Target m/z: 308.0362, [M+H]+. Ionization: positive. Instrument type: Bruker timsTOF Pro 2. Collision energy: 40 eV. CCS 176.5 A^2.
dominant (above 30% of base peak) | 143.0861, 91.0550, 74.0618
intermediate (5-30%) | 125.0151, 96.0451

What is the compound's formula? C11H14ClNO5S. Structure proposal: COCC(NS(=O)(=O)c1ccc(Cl)c(C)c1)C(=O)O. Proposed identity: 2-(4-chloro-3-methylbenzenesulfonamido)-3-methoxypropanoic acid.
